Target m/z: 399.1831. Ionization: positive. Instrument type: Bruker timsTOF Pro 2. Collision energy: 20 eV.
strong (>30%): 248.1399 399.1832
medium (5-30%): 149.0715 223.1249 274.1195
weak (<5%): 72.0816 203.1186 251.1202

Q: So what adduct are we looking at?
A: [M+H]+
Q: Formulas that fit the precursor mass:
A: C21H23FN4O3 (+1.0 ppm), C18H27ClF4N2O (+2.6 ppm), C29H22N2 (-6.2 ppm); 103 CHNOPSFCl formulas within 10 ppm
Q: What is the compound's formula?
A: C21H23FN4O3
Q: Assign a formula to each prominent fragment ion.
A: 274.1195 C14H16N3O3+, 251.1202 C13H16FN2O2+, 223.1249 C12H16FN2O+, 149.0715 C8H9N2O+, 72.0816 C4H10N+
Q: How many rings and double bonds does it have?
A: 12
Q: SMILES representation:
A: CCCC(NC(=O)NCc1ccc(F)cc1)C(=O)Nc1ccc2nc(C)oc2c1
